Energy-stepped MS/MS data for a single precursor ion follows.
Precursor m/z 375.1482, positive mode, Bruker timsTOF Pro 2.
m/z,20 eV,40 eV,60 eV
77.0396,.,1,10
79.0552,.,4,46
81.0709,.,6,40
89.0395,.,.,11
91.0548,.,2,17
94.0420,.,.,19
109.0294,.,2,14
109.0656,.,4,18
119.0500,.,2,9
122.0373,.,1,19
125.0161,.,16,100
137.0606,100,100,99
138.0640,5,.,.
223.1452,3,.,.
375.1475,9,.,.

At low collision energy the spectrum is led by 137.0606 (C8H9O2+); at high energy, 125.0161 (C7H6Cl+) takes over.
adduct: [M+H]+
formula: C20H23ClN2O3
smiles: c1cccc(CC(=O)N2CCN(C(=O)c3ccoc3C(C)C)CC2)c1Cl
